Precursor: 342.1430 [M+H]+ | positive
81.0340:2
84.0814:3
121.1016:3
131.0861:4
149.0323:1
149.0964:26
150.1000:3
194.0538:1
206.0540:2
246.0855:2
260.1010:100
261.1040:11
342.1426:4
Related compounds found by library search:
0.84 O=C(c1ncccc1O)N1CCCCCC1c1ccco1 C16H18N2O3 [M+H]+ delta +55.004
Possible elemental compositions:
C11H21F6N3S (-0.9 ppm), C8H20ClF4N7O (+1.0 ppm), C16H18F3N3O2 (+1.8 ppm), C14H23F3NO3P (-3.1 ppm), C13H19N5O6 (+6.4 ppm); 56 CHNOPSFCl formulas within 10 ppm
So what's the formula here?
C16H18F3N3O2
Fragment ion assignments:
260.1010 C11H13F3N3O+; 149.0964 C10H13O+; 131.0861 C10H11+
What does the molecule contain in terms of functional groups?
amide; furan; pyrazole; trifluoromethyl
Give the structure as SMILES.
O=C(Cn1ccc(C(F)(F)F)n1)N1CCCCCC1c1ccco1
What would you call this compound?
1-[2-(furan-2-yl)azepan-1-yl]-2-[3-(trifluoromethyl)-1H-pyrazol-1-yl]ethan-1-one
Instrument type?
Bruker timsTOF Pro 2
CE:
20 eV
CCS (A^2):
172.6
